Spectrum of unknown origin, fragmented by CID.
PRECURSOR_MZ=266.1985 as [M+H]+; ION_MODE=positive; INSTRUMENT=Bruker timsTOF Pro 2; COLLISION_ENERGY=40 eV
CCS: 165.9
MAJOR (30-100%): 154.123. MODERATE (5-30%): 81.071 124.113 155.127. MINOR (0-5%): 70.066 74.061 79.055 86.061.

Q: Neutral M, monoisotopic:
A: 265.1903
Q: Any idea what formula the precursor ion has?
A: C13H24N5O+
Q: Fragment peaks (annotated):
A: 154.123 C9H16NO+, 124.113 C8H14N+, 81.071 C6H9+, 74.061 C3H8NO+
Q: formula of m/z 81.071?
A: C6H9+
Q: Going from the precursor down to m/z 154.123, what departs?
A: C4H8N4
Q: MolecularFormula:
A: C13H23N5O
Q: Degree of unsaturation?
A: 5
Q: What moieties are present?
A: tertiary amine; morpholine
Q: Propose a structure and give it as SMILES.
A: CCCn1nnnc1CN1CCOC2(CCCC2)C1
